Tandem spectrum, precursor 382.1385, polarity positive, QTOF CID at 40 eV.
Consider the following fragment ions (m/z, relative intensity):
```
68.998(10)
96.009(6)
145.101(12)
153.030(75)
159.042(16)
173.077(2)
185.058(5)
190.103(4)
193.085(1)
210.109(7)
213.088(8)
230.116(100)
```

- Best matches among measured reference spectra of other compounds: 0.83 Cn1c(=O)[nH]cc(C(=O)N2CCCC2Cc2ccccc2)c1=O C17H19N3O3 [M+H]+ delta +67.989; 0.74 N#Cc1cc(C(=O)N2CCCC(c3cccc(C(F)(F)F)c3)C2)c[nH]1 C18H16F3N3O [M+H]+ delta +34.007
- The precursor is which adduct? [M+H]+
- Formula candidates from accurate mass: C11H18F3N9OS (+1.3 ppm), C18H18F3N3O3 (+3.1 ppm), C13H19N9O3S (-5.1 ppm), C16H26F2NO3PS (-7.0 ppm), C15H20ClF4N5 (-8.2 ppm); 115 CHNOPSFCl formulas within 10 ppm
- From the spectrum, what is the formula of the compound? C18H18F3N3O3
- Peak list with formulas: 230.116 C12H15F3N+, 213.088 C12H12F3+, 210.109 C12H14F2N+, 185.058 C10H8F3+, 159.042 C8H6F3+, 153.030 C6H5N2O3+, 145.101 C11H13+
- 2D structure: Cn1c(=O)[nH]cc(C(=O)N2CCCC(c3cccc(C(F)(F)F)c3)C2)c1=O
- What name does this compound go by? 3-methyl-5-{3-[3-(trifluoromethyl)phenyl]piperidine-1-carbonyl}-1,2,3,4-tetrahydropyrimidine-2,4-dione
